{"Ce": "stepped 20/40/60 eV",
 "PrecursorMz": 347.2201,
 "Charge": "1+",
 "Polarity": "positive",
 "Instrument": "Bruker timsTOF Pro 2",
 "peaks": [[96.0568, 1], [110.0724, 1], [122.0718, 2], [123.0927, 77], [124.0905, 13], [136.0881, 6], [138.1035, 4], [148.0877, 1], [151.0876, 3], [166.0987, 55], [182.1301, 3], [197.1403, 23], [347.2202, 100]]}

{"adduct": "[M+H]+", "neutral_mass": "346.2117", "precursor_ion": "C17H27N6O2+", "fragments": "197.1403 C9H17N4O+; 166.0987 C8H12N3O+; 123.0927 C7H11N2+", "formula": "C17H26N6O2", "smiles": "Cc1n[nH]c(C2CCOC2CN(C)C(=O)Cc2c(C)nn(C)c2C)n1"}
